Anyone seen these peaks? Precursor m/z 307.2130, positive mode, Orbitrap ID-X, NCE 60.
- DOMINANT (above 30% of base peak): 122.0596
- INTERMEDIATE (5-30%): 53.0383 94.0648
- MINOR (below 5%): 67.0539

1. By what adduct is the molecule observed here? [M+H]+
2. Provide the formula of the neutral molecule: C16H26N4O2
3. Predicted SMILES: COc1ccc(CN2CCN(C(=O)NC(C)(C)C)CC2)cn1
4. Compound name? N-TERT-BUTYL-4-[(6-METHOXYPYRIDIN-3-YL)METHYL]PIPERAZINE-1-CARBOXAMIDE
